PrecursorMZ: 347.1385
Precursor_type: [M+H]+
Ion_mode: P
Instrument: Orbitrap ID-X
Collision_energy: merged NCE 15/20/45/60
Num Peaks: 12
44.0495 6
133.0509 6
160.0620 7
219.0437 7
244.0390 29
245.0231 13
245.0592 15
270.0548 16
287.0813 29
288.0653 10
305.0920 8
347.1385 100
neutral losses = C3H6 (propene) to 305.0920
formula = C16H19ClN6O
smiles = CC(C)n1cnc2c(Nc3cccc(Cl)c3)nc(NCCO)nc21
